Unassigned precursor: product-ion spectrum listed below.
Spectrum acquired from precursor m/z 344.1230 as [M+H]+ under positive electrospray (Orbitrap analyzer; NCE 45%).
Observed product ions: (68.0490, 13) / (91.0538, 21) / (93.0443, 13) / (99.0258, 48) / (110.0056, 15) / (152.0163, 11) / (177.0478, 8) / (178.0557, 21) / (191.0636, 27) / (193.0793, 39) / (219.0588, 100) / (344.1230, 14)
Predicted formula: C18H18FN3OS
Suggested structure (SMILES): Cc1ccc(NC(=O)c2sc(-n3cccc3)nc2C(C)C)cc1F
Identified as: N-(3-FLUORO-4-METHYLPHENYL)-4-(PROPAN-2-YL)-2-(1H-PYRROL-1-YL)-1,3-THIAZOLE-5-CARBOXAMIDE
